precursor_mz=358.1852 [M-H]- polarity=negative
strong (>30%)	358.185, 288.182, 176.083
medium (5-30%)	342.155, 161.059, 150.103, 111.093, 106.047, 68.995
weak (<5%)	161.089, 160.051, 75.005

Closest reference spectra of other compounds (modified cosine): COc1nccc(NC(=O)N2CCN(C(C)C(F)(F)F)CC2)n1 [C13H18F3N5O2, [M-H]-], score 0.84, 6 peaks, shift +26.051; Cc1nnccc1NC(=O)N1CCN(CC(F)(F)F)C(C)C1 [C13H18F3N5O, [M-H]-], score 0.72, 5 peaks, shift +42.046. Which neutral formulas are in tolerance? C16H24F3N5O (-2.3 ppm), C19H28F3NS (+8.4 ppm), C16H27F2N5S (-8.5 ppm); 45 CHNOPSFCl formulas within 10 ppm. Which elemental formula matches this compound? C16H24F3N5O. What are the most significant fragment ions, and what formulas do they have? 288.182 C15H22N5O-, 176.083 C9H10N3O-, 150.103 C8H12N3-, 111.093 C6H11N2-, 106.047 C4H6F2N-. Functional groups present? tertiary amine, urea, piperazine, pyrimidine, trifluoromethyl. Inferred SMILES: CC(N1CCN(C(=O)Nc2cnc(C(C)(C)C)nc2)CC1)C(F)(F)F. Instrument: Bruker timsTOF Pro 2. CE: 40 eV. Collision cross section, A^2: 203.4.
